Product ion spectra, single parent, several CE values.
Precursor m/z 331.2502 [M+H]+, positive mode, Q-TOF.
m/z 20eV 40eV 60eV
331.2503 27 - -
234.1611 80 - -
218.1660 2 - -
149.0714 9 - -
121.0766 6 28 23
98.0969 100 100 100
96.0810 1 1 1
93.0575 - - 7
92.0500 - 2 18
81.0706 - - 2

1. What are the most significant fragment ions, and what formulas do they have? 234.1611 C13H20N3O+; 121.0766 C7H9N2+; 98.0969 C6H12N+; 92.0500 C6H6N+
2. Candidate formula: C19H30N4O
3. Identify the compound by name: 2-[(azepan-4-yl)[(pyridin-2-yl)methyl]amino]-N-(cyclobutylmethyl)acetamide
4. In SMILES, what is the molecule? O=C(CN(Cc1ccccn1)C1CCCNCC1)NCC1CCC1
